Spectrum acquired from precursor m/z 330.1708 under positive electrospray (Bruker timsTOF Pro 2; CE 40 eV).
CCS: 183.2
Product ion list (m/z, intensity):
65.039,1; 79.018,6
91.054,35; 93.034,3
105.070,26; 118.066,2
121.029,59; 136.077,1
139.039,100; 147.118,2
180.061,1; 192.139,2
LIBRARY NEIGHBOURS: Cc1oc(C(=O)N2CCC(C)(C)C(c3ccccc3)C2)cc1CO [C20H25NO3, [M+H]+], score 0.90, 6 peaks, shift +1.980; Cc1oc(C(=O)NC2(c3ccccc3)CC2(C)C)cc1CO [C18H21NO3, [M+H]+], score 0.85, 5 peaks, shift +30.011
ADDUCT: [M+H]+
NEUTRAL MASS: 329.1627
CANDIDATE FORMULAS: C16H24FNO5 (-1.0 ppm), C19H23NO4 (+2.5 ppm), C9H24FN7O3S (-3.1 ppm), C11H27N3O6S (+4.5 ppm), C16H27NO4S (-7.8 ppm); 36 CHNOPSFCl formulas within 10 ppm
FORMULA: C19H23NO4
SMILES: CCC(C)C(C(=O)NCc1cc(C(=O)O)c(C)o1)c1ccccc1
